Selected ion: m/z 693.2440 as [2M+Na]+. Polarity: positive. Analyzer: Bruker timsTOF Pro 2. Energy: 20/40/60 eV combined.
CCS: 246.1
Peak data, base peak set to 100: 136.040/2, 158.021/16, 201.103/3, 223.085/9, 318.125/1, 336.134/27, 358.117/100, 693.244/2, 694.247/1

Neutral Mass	335.1270
Formula	C19H17N3O3
Precursor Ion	C38H34N6NaO6+
Fragments	358.117 C19H17N3NaO3+; 223.085 C12H12N2NaO+; 201.103 C12H13N2O+; 158.021 C7H5NNaO2+
Groups	amide; benzene ring; pyridine
Smiles	Cc1ccc(C(=O)Nc2cccn(Cc3ccccc3)c2=O)c(=O)[nH]1
